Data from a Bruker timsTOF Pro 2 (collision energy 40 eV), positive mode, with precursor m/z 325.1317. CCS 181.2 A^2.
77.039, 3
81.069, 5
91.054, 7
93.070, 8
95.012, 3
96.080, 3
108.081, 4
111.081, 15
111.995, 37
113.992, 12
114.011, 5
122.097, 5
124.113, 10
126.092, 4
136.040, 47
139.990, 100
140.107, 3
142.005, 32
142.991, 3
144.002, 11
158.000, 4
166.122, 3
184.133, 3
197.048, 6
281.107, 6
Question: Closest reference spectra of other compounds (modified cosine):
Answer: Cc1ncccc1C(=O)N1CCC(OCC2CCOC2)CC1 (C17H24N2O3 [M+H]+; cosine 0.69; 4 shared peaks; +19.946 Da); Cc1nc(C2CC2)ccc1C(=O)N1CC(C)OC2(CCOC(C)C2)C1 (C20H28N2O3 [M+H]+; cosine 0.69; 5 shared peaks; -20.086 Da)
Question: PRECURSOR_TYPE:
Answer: [M+H]+
Question: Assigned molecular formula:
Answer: C16H21ClN2O3
Question: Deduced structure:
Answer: c1(Cl)cncc(C(=O)N2CC(C)OC3(CCOC(C)C3)C2)c1
